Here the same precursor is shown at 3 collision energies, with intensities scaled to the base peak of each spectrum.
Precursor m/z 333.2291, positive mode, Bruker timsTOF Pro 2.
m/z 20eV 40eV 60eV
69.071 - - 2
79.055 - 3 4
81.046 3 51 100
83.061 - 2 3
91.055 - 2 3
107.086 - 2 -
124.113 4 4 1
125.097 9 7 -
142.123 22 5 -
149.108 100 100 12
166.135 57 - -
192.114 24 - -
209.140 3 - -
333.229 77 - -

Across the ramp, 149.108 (C9H13N2+) is the base peak at the low end and 81.046 (C4H5N2+) at the high end.
adduct: [M+H]+
fragments: 192.114 C10H14N3O+, 166.135 C9H16N3+, 149.108 C9H13N2+, 142.123 C8H16NO+, 81.046 C4H5N2+
formula: C18H28N4O2
smiles: CC1(NC(=O)NCc2ccn(C3CCCC3)n2)CCOC1C1CC1
name: 1-[(1-cyclopentyl-1H-pyrazol-3-yl)methyl]-3-(2-cyclopropyl-3-methyloxolan-3-yl)urea
